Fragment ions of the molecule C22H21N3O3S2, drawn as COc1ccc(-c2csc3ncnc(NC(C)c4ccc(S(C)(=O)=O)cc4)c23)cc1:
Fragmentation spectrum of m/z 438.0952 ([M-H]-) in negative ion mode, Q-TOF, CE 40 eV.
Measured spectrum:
155.0166(4%)
254.0385(3%)
344.0867(8%)
345.0578(2%)
358.1024(3%)
360.0822(100%)
408.0490(10%)
423.0728(13%)
438.0965(11%)
Collision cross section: 203.5
